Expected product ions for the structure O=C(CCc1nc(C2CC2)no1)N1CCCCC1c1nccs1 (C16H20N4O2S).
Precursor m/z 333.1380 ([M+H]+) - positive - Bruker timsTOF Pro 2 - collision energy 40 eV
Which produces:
84.0810 100 C5H10N+
152.0532 42 C8H10NS+
86.0060 35 C3H4NS+
83.0606 29 C4H7N2+
137.0711 19 C7H9N2O+
165.0665 17 C8H9N2O2+
84.0448 16 C4H6NO+
137.0326 8
109.0402 8 C5H5N2O+
124.0219 8 C6H6NS+
109.0765 8 C6H9N2+
95.0607 6 C5H7N2+
98.0060 6 C4H4NS+
94.0654 5 C6H8N+
120.0447 5 C7H6NO+
169.0792 5 C8H13N2S+
